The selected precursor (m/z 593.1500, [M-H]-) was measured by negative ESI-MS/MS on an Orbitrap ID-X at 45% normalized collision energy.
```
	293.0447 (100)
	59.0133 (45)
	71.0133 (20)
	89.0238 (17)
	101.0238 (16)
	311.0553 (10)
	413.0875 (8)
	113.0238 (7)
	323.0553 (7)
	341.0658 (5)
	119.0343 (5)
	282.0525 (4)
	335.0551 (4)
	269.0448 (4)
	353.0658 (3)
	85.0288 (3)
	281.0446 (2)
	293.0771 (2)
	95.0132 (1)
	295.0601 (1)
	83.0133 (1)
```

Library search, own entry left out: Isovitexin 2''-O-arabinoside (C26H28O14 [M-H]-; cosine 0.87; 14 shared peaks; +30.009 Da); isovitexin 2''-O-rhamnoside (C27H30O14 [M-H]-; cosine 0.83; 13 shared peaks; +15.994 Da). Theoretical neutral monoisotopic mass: 594.1585. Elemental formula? C27H30O15. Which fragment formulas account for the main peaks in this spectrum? 413.0875 C21H17O9-, 311.0553 C17H11O6-, 293.0447 C17H9O5-, 113.0238 C5H5O3-, 101.0238 C4H5O3-, 89.0238 C3H5O3-, 71.0133 C3H3O2-, 59.0133 C2H3O2-. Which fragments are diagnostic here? 113.0238 = hexuronic-acid or hexose ring fragment, 59.0133 = acetate or sugar cross-ring ion. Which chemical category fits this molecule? Phenylpropanoids and polyketides / Flavonoids. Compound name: Meloside A. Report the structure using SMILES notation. O=c1cc(-c2ccc(O)cc2)oc2cc(O)c(C3OC(CO)C(O)C(O)C3OC3OC(CO)C(O)C(O)C3O)c(O)c12. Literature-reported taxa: Cucumis sativus, Cucumis melo.
